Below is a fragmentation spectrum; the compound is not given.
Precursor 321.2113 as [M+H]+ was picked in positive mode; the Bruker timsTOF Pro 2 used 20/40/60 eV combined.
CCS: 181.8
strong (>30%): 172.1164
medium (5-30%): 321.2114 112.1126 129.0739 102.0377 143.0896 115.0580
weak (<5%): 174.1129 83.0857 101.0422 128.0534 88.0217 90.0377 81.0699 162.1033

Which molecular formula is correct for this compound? C17H28N4S. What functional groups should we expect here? tertiary amine, thioether. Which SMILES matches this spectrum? CCC1(CC)CN(Cc2nnc(C3CC3)n2C2CC2)CCS1.
